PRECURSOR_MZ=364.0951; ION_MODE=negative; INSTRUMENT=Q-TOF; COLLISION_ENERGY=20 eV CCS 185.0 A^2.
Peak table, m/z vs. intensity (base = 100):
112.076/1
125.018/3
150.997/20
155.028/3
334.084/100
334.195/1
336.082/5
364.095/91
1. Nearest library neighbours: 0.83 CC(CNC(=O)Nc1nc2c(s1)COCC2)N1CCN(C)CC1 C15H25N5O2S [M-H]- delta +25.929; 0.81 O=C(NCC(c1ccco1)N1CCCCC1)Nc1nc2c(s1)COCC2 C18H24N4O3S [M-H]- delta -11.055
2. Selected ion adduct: [M-H]-
3. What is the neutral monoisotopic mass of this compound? 365.1021
4. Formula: C14H18F3N3O3S
5. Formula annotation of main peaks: 334.084 C13H15F3N3O2S-, 150.997 C6H3N2OS-
6. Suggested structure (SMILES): CC1(C)CN(C(=O)Nc2nc3c(s2)COCC3)CC(C(F)(F)F)O1
